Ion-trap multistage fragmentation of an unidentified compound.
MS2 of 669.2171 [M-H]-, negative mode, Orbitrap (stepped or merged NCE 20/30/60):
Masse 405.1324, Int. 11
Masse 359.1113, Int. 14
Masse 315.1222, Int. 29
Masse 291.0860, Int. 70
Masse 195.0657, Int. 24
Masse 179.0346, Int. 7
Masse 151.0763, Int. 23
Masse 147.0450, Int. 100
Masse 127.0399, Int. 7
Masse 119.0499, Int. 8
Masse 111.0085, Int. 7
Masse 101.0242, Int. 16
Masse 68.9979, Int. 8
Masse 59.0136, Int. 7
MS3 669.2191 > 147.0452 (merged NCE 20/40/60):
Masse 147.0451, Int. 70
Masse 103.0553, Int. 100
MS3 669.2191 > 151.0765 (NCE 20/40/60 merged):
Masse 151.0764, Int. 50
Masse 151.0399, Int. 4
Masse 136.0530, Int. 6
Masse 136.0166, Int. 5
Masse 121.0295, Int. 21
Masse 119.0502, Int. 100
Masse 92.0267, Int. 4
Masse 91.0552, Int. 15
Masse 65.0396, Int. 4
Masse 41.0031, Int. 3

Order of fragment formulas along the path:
C34H37O14- -(C25H30O12)-> C9H7O2-
C34H37O14- -(C25H26O12)-> C9H11O2-
formula	C34H38O14
class	Prenol lipids / Terpene glycosides
smiles	COC(=O)C1=COC(OC2OC(CO)C(O)C(O)C2O)C(=CCOC(=O)C=Cc2ccccc2)C1CC(=O)OCCc1ccc(O)cc1
